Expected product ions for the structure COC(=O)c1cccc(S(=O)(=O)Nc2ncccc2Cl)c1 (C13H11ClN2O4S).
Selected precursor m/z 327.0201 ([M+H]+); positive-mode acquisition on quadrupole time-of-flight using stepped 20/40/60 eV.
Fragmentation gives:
# strong, > 30 %
93.045,128.014,135.045,327.021
# medium, 5–30 %
75.023,77.039,101.003,103.018,119.013,120.021,199.007,202.029,261.043,294.994
